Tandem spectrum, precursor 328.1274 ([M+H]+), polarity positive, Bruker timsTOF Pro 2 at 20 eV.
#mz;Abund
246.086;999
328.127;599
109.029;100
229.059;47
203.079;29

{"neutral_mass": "327.1195", "formula": "C15H16F3N3O2", "fragments": "246.086 C10H11F3N3O+; 229.059 C10H8F3N2O+; 109.029 C6H5O2+", "smiles": "Cc1ccoc1C(=O)N1CCCC(c2cc(C(F)(F)F)[nH]n2)C1"}
